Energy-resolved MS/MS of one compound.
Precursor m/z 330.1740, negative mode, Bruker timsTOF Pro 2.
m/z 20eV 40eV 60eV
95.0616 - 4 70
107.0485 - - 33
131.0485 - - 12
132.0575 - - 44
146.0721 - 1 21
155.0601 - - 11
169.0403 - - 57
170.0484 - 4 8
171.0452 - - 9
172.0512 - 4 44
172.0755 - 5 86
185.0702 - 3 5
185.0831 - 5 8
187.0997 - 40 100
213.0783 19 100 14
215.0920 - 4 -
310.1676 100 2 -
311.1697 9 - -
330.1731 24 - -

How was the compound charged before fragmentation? [M-H]-. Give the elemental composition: C17H22FN5O. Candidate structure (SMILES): Cc1cc(C)n(-c2ccc(NC(=O)N3CCCC(C)(F)C3)cn2)n1. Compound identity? N-[6-(3,5-dimethyl-1H-pyrazol-1-yl)pyridin-3-yl]-3-fluoro-3-methylpiperidine-1-carboxamide.
